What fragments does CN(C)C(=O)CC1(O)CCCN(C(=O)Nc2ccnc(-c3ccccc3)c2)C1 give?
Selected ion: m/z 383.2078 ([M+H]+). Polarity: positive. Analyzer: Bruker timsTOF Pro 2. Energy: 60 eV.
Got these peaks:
strong (>30%): 197.0718 [C12H9N2O+]
medium (5-30%): 96.0812 [C6H10N+] 119.0244 [C6H3N2O+]
weak (<5%): 72.0445 [C3H6NO+] 124.0764 [C7H10NO+] 91.0295 [C5H3N2+]
Ion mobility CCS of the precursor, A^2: 195.5
